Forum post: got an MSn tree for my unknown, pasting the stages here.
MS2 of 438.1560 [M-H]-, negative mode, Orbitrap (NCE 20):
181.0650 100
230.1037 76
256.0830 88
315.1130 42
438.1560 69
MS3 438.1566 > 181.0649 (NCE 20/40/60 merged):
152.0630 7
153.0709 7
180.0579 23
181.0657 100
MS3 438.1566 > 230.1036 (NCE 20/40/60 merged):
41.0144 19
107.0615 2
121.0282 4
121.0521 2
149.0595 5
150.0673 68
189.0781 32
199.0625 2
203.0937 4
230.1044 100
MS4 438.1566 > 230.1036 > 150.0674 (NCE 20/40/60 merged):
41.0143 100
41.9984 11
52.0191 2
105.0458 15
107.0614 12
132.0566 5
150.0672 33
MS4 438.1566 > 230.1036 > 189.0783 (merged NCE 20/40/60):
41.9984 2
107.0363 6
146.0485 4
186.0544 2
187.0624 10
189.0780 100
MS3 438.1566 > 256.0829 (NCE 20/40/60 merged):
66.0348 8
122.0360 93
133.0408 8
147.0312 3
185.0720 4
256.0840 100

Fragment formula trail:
C25H20N5O3- -(C12H11N5O2)-> C13H9O-
C25H20N5O3- -(C14H8O2)-> C11H12N5O- -(C2H3N)-> C9H9N4O-
C25H20N5O3- -(C13H10O)-> C12H10N5O2-
What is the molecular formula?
C25H21N5O3
Annotated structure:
Cc1cc(NC(=O)C2c3ccccc3Oc3ccccc32)n(-c2nc(=O)c3c([nH]2)CCC3)n1
